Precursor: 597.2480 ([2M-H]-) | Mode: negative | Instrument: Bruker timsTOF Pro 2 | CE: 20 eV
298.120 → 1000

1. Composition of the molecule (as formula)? C16H17N3O3
2. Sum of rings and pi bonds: 10
